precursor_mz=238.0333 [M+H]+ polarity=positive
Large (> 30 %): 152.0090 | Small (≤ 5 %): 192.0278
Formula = C11H8FNO2S
Smiles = O=C(O)Cc1nc(-c2ccccc2F)cs1
Name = 2-[4-(2-fluorophenyl)-1,3-thiazol-2-yl]acetic Acid
Instrument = Orbitrap ID-X
Collision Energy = NCE 60
